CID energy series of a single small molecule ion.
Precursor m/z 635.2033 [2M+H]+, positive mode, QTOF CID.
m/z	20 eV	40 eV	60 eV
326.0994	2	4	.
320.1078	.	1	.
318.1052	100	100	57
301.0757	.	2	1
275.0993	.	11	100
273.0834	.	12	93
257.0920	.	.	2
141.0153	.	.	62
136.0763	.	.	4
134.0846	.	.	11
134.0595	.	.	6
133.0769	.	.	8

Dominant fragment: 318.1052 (C16H14F2N3O2+) at low energy, 275.0993 (C15H13F2N2O+) at high energy.
FRAGMENTS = 318.1052 C16H14F2N3O2+; 275.0993 C15H13F2N2O+; 273.0834 C15H11F2N2O+
FORMULA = C16H13F2N3O2
SMILES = C(N)(=O)N1CCc2cc(NC(=O)c3ccc(F)c(F)c3)ccc21
